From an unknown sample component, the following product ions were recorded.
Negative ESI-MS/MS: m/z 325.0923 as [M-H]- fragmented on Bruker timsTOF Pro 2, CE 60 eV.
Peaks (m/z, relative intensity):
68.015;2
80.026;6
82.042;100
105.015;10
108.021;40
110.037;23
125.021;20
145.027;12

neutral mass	326.0991
precursor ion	C14H12F3N4O2-
fragments	145.027 C7H4F3-, 125.021 C7H3F2-, 108.021 C4H2N3O-
formula	C14H13F3N4O2
rdbe	9
groups	amide, benzene ring, morpholine, aryl fluoride
smiles	n1[nH]cnc1C1COCCN1C(=O)c1ccc(C(F)F)c(F)c1
